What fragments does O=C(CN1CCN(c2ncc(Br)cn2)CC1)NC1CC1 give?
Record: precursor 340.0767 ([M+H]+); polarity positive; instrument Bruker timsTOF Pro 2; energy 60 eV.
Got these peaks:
**major (>30%)** 225.998 [C8H9BrN3+] 156.940 [C4H2BrN2+] 199.982 [C6H7BrN3+] 240.001
**moderate (5-30%)** 183.951 [C5H3BrN3+] 197.967 [C6H5BrN3+] 210.975 173.967 [C4H5BrN3+] 211.982 [C7H7BrN3+] 224.977 [C7H6BrN4+] 185.966 [C5H5BrN3+] 172.972 157.960 223.982 [C8H7BrN3+] 78.034 [C5H4N+] 119.061 [C7H7N2+]
CCS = 175.0
